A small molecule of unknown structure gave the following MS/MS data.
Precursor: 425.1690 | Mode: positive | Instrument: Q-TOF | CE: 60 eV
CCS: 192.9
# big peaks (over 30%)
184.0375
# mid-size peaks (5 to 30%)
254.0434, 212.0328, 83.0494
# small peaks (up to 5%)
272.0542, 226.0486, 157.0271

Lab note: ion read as [M+H]+, so M = 425.1690 - 1.0073 = 424.1617 Da.
Formula: C21H23F3N2O4, +1.7 ppm, RDBE 10 (one of 189 candidates at 10 ppm).
Proposed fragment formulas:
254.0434 C12H7F3NO2+, loss of C9H17NO2
212.0328 C10H5F3NO+, loss of C11H19NO3
184.0375 C9H5F3N+, loss of C12H19NO4
83.0494 C5H7O+, loss of C16H17F3N2O3
Possible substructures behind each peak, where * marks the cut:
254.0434 *C(=O)c1nc(-c2cccc(C(F)(F)F)c2)oc1C
212.0328 *c1nc(-c2cccc(C(F)(F)F)c2)oc1*
83.0494 *CC1(*)CCOC1
So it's Cc1oc(-c2cccc(C(F)(F)F)c2)nc1C(=O)N1CC(C)(C)OC2(CCOC2)C1, which fits C21H23F3N2O4.
